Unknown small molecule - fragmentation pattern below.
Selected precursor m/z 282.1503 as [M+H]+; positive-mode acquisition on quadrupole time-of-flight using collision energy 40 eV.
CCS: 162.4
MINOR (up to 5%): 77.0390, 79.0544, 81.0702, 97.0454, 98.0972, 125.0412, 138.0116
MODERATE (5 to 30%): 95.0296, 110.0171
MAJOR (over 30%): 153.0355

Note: [M+H]+ assumed; M = 282.1503 - 1.0073 = 281.1430 Da.
Exam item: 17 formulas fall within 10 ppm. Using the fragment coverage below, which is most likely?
C15H20FNO3 +1.1 ppm, 100%
C11H19N7S +2.7 ppm, 91%
C18H19NO2 +5.1 ppm, 90%
m/z 95.0296 is explained by C15H20FNO3 as C6H4F+; no subformula of C11H19N7S matches it.
Looks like C15H20FNO3 is the answer: fragments fit, +1.1 ppm, RDBE 6.
Sub-formulas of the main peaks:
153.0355 C8H6FO2+, loss of C7H15NO
138.0116 C7H3FO2+, loss of C8H18NO
110.0171 C6H3FO+, loss of C9H18NO2
97.0454 C6H6F+, loss of C9H15NO3
95.0296 C6H4F+, loss of C9H17NO3
81.0702 C6H9+, loss of C9H12FNO3
79.0544 C6H7+, loss of C9H14FNO3
Cleavage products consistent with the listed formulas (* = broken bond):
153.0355 *C(=O)c1cc(F)ccc1OC
138.0116 *Oc1ccc(F)cc1C(*)=O
110.0171 *Oc1ccc(F)cc1*
97.0454 *c1ccc(F)cc1*
Conclusion: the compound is COCC1(CCNC(=O)c2cc(F)ccc2OC)CC1, formula C15H20FNO3.
